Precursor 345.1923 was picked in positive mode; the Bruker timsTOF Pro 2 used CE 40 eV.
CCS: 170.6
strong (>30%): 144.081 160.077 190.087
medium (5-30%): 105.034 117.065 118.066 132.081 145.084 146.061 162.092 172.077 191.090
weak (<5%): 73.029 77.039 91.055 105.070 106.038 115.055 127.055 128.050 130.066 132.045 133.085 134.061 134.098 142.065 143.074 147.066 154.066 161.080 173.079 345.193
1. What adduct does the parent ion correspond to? [M+H]+
2. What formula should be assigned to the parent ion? C18H25N4O3+
3. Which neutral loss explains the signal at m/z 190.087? C7H13N3O
4. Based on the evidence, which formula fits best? C18H24N4O3
5. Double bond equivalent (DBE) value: 9
6. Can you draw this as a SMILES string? CN1C(=O)NC2CN(C(=O)c3ccccc3N3CCOCC3)CCC21
7. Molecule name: (3aR,7aS)-1-methyl-5-[2-(morpholin-4-yl)benzoyl]-octahydro-1H-imidazo[4,5-c]pyridin-2-one
